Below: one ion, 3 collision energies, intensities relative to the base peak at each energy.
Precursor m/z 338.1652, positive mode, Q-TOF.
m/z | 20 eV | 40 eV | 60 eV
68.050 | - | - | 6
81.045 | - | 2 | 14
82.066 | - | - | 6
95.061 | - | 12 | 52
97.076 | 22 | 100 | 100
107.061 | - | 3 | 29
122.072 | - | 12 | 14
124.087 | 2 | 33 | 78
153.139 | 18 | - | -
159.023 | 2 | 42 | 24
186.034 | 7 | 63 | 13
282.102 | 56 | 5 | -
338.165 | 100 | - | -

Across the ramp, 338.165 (C15H24N5O2S+) is the base peak at the low end and 97.076 (C5H9N2+) at the high end.
Precursor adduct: [M+H]+
Which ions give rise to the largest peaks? 282.102 C11H16N5O2S+, 153.139 C9H17N2+, 124.087 C6H10N3+, 122.072 C6H8N3+, 107.061 C6H7N2+, 97.076 C5H9N2+, 95.061 C5H7N2+
Molecular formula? C15H23N5O2S
Canonical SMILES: Cc1cc(C)nc(NS(=O)(=O)c2c(C)nn(C(C)(C)C)c2C)n1
